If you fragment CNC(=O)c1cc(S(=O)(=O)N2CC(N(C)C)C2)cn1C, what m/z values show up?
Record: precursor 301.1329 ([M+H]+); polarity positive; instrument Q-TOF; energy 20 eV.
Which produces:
72.0812;9 <C4H10N+> | 84.0812;22 <C5H10N+> | 121.0777;2 <C7H9N2+> | 135.0924;2 | 151.0873;12 | 153.0668;5 | 163.0543;4 <C5H11N2O2S+> | 192.1146;3 | 201.0335;100 <C7H9N2O3S+> | 203.0291;6 | 244.1109;6 <C10H18N3O2S+> | 256.0755;16 <C10H14N3O3S+> | 270.0903;5 <C11H16N3O3S+> | 301.1334;84 <C12H21N4O3S+>
CCS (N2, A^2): 174.4
